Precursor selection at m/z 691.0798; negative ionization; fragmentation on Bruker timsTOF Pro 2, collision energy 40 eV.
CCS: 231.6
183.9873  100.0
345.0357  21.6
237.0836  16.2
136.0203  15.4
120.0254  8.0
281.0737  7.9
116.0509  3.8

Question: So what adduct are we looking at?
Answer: [2M-H]-
Question: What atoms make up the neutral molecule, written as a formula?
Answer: C16H11FN2O4S
Question: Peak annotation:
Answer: 183.9873 C7H3FNO2S-; 120.0254 C7H3FN-; 116.0509 C8H6N-
Question: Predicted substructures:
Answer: carboxylic acid, aniline nitrogen, nitrile, sulfonamide, benzene ring, aryl fluoride
Question: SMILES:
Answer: N#Cc1ccc(S(=O)(=O)N2c3ccccc3CC2C(=O)O)cc1F
